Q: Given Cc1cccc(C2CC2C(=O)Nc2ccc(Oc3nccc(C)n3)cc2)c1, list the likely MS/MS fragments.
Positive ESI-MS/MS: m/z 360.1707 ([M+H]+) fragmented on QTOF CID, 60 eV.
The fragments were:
large, >30%: 91.0548 [C7H7+] 115.0549 [C9H7+] 116.0622 [C9H8+] 131.0861 [C10H11+] 141.0706 [C11H9+] 144.0583
medium, 5-30%: 92.0518 [C6H6N+] 93.0579 [C6H7N+] 129.0705 [C10H9+] 130.0672 [C9H8N+] 158.0846 [C10H10N2+] 159.0899
CCS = 208.6
